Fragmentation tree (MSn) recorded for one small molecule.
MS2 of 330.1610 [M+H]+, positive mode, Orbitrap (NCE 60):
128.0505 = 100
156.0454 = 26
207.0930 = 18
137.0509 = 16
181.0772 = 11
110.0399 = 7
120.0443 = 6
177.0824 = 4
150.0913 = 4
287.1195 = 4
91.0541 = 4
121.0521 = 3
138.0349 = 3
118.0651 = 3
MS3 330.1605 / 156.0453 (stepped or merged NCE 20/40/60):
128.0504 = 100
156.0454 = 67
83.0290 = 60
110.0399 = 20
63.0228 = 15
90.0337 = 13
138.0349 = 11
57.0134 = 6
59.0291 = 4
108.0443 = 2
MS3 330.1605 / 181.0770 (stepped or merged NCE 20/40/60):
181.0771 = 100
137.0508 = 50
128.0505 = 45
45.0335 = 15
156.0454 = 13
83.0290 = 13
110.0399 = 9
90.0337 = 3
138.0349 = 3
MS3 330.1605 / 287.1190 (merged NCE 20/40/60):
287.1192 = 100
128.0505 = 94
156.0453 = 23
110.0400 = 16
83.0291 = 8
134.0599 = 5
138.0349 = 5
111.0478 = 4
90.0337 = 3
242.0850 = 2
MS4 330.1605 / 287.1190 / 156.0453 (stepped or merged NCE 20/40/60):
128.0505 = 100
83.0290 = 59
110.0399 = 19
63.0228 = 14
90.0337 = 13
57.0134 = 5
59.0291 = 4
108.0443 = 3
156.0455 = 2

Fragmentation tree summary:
C18H21FN3O2+, minus C9H11NO gives C9H10FN2O+
C18H21FN3O2+, minus C2H5N gives C16H16FN2O2+
1. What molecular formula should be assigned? C18H20FN3O2
2. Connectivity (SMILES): COc1ccccc1N1CCN(C(=O)c2ccc(F)c(C)n2)CC1
